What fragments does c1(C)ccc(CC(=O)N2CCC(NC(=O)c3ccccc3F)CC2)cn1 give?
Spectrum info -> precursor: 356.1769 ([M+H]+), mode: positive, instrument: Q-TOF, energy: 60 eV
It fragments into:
strong (>30%): 95.029 106.065 107.073 123.025 134.061
medium (5-30%): 75.023 77.039 79.054 84.081 92.050
weak (<5%): 74.015 82.065
CCS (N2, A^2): 180.9
